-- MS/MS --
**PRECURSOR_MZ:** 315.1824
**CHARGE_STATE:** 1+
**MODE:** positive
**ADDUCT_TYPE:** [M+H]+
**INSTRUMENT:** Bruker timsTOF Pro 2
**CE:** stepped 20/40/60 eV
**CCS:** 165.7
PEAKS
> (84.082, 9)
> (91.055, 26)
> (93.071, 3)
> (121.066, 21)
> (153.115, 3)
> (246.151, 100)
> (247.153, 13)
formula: C17H22N4O2
smiles: COc1ccccc1CCC(=O)N1CCCC1Cn1ccnn1
